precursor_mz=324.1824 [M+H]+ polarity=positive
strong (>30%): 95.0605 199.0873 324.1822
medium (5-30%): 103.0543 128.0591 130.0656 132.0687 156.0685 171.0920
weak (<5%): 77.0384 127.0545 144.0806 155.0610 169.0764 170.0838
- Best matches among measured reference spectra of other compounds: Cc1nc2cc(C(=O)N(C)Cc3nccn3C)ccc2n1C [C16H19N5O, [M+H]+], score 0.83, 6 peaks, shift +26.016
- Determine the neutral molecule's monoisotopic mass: 323.1746
- What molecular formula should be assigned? C18H21N5O
- Calc. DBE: 11
- What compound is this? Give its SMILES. Cc1cc(C)n(-c2ccc(C(=O)N(C)Cc3nccn3C)cc2)n1
- Instrument: Bruker timsTOF Pro 2
- Energy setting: 20/40/60 eV combined
- CCS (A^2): 188.1
